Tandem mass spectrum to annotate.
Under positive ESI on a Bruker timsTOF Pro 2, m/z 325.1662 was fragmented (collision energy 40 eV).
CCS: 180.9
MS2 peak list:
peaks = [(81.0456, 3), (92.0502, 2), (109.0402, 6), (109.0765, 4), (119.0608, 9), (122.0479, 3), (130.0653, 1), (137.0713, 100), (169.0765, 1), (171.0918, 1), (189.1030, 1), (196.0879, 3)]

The [M+H]+ assignment implies a neutral mass of 325.1662 - 1.0073 = 324.1589 Da.
Within 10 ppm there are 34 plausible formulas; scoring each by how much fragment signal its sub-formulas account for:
C18H20N4O2 +0.9 ppm, 98%
C15H21FN4O3 -2.6 ppm, 95%
C16H25N2O3P -4.2 ppm, 95%
C11H17FN10O +5.7 ppm, 98%
C15H24N4O2S -9.5 ppm, 95%
Coverage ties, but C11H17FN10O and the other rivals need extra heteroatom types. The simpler C18H20N4O2 is right (+0.9 ppm; RDBE 11).
Breaking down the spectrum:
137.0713 C7H9N2O+, loss of C11H12N2O
122.0479 C6H6N2O+, loss of C12H15N2O
119.0608 C7H7N2+, loss of C11H14N2O2
109.0765 C6H9N2+, loss of C12H12N2O2
Annotation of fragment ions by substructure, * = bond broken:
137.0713 *C(=O)c1cn[nH]c1C(C)C
109.0765 *c1cn[nH]c1C(C)C
We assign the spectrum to 3-{4-[5-(propan-2-yl)-1H-pyrazole-4-carbonyl]morpholin-2-yl}benzonitrile, formula C18H20N4O2, SMILES CC(C)c1[nH]ncc1C(=O)N1CCOC(c2cccc(C#N)c2)C1.
